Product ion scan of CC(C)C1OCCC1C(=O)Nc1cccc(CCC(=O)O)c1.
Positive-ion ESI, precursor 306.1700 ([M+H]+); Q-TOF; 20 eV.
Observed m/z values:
69.034	94
95.086	85
97.102	39
113.097	99
123.081	39
141.091	250
148.076	999
166.087	423
174.056	34
270.149	40
288.160	157
306.171	421
